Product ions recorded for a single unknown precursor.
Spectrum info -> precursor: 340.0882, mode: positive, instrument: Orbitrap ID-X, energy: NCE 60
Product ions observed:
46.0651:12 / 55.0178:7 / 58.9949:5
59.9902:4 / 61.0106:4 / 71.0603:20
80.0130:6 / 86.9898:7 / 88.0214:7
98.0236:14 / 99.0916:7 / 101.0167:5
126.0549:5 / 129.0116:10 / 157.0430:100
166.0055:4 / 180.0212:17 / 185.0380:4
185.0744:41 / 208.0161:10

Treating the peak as [M+H]+ leaves a neutral of 340.0882 - 1.0073 = 339.0809 Da.
Mass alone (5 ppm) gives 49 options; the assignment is C15H18ClN3O2S, error +0.3 ppm, RDBE 8.
Candidate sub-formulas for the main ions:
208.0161 C10H7ClNO2+, loss of C5H12N2S
185.0744 C8H13N2OS+, loss of C7H6ClNO
180.0212 C9H7ClNO+, loss of C6H12N2OS
157.0430 C6H9N2OS+, loss of C9H10ClNO
129.0116 C4H5N2OS+, loss of C11H14ClNO
98.0236 C4H4NO2+, loss of C11H15ClN2S
88.0214 C3H6NS+, loss of C12H13ClN2O2
71.0603 C3H7N2+, loss of C12H12ClNO2S
46.0651 C2H8N+, loss of C13H11ClN2O2S
Formula C15H18ClN3O2S - structure CCN=C1SC(C(=O)Nc2ccc(Cl)cc2)CC(=O)N1CC.
